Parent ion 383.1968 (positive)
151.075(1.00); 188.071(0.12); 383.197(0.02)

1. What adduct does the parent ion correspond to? [M+H]+
2. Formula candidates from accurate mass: C22H26N2O4 (+0.7 ppm), C19H33ClF2OS (-3.5 ppm), C23H27FN2S (+4.3 ppm), C20H31FN2S2 (-4.6 ppm); 33 CHNOPSFCl formulas within 5 ppm
3. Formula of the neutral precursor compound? C22H26N2O4
4. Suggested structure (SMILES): CCN(Cc1ccc(OC)c(OC)c1)C(=O)c1ccc2c(c1)CCCC(=O)N2
5. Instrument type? Orbitrap ID-X
6. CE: NCE 15
